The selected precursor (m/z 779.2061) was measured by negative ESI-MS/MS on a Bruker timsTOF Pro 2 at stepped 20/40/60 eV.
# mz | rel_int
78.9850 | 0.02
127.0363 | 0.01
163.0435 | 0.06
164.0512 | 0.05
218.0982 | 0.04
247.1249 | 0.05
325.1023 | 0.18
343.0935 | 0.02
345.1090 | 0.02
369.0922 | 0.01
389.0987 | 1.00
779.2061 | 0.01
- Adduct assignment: [2M-H]-
- what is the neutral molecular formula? C16H20F2N2O5S
- What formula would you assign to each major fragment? 164.0512 C9H7FNO-
- Annotated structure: Cc1cc(C(=O)N(CC(=O)O)C2CCN(S(C)(=O)=O)CC2)c(F)cc1F
